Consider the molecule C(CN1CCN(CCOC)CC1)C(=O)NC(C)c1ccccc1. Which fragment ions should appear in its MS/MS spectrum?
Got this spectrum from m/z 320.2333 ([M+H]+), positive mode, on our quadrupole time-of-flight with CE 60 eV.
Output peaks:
68.0501 35
70.0655 159
82.0655 133
83.0607 144
97.0764 363
98.0843 999
100.0760 38
105.0706 77
112.1003 54
114.0918 169
142.1107 73
157.1341 38
